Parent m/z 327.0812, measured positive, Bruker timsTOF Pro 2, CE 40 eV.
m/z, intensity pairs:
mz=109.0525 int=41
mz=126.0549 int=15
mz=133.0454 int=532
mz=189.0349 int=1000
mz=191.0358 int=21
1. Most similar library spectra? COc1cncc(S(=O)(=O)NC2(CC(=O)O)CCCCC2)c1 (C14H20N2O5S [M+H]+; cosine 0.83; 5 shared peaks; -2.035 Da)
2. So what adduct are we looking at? [M+H]+
3. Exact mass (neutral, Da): 326.0737
4. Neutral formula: C14H15FN2O4S
5. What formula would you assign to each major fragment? 189.0349 C11H6FO2+, 133.0454 C9H6F+, 109.0525 C6H7NO+
6. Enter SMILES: NS(=O)(=O)CCCNC(=O)c1ccc(-c2ccccc2F)o1
